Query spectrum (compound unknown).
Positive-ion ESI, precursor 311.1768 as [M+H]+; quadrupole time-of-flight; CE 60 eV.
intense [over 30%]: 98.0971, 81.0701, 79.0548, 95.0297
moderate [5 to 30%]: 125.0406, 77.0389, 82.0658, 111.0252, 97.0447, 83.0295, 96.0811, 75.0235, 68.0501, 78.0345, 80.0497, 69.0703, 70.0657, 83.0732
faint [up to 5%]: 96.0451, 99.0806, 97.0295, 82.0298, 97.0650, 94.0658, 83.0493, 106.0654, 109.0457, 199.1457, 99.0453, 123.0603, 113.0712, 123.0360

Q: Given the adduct [M+H]+, what is the neutral mass? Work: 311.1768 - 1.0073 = 310.1695 Da.
25 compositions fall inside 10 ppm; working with C16H23FN2O3 (+0.8 ppm; RDBE 6).
Taking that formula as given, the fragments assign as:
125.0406 C7H6FO+, loss of C9H18N2O2
111.0252 C6H4FO+, loss of C10H20N2O2
98.0971 C6H12N+, loss of C10H12FNO3
97.0447 C6H6F+, loss of C10H18N2O3
95.0297 C6H4F+, loss of C10H20N2O3
82.0658 C5H8N+, loss of C11H16FNO3
81.0701 C6H9+, loss of C10H15FN2O3
79.0548 C6H7+, loss of C10H17FN2O3
77.0389 C6H5+, loss of C10H19FN2O3; phenyl
Match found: C16H23FN2O3 / CC(COc1ccc(F)cc1)NC(=O)N1CCC(C)C(O)C1
The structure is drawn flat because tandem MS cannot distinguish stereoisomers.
